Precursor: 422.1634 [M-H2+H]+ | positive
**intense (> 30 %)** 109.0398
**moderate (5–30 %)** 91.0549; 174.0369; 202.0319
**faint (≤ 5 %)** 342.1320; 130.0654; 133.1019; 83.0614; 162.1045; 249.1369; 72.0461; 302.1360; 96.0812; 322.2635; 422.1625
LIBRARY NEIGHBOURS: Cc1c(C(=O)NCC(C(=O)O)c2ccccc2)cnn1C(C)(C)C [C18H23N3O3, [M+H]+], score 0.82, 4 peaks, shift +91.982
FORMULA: C22H25N5O2S
PRECURSOR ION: C22H24N5O2S+
FRAGMENTS: 174.0369 C10H8NS+, 109.0398 C5H5N2O+, 91.0549 C7H7+
DIAGNOSTIC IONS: 91.0549 = benzyl/tropylium
SMILES: c1(C(=O)NCC2CCN(C(=O)c3cnc(Cc4ccccc4)s3)CC2)cnn(C)c1
INSTRUMENT: Bruker timsTOF Pro 2
COLLISION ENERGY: stepped 20/40/60 eV
CCS: 207.3
